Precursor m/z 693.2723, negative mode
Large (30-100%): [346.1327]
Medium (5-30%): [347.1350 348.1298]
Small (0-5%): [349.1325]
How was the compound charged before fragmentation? [2M-H]-. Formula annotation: C18H22ClN3O2. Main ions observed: 346.1327 C18H21ClN3O2-. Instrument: Bruker timsTOF Pro 2. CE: 40 eV. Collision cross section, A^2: 268.6.
